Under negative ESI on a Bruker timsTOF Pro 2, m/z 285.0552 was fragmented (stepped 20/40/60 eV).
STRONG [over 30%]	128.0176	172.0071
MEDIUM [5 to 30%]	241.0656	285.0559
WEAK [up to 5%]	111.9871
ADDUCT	[M-H]-
NEUTRAL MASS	286.0623
CANDIDATE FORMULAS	C11H14N2O5S (+0.5 ppm), C9H16FO7P (+2.5 ppm), C13H15ClO5 (+5.9 ppm), C9H13F3N2O3S (+9.0 ppm), C7H16ClN4O4P (+9.5 ppm); 53 CHNOPSFCl formulas within 10 ppm
FORMULA	C11H14N2O5S
FRAGMENTS	241.0656 C10H13N2O3S-, 128.0176 C5H6NOS-
SMILES	C(OC)c1nc(C(=O)N2CCOCC2C(=O)O)cs1
